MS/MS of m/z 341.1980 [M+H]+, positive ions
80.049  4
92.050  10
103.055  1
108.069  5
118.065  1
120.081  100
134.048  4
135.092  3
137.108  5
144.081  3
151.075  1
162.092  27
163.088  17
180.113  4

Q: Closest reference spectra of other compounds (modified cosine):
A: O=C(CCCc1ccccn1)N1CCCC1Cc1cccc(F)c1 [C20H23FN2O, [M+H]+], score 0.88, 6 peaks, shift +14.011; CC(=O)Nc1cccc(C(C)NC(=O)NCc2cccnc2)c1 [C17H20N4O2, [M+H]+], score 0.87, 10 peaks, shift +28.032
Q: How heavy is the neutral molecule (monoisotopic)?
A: 340.1899
Q: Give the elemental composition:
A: C19H24N4O2
Q: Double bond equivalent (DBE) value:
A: 10
Q: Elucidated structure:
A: CCC(NC(=O)NC(C)c1cccc(NC(C)=O)c1)c1ccncc1
Q: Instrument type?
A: Bruker timsTOF Pro 2
Q: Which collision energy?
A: 40 eV
Q: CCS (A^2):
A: 175.2
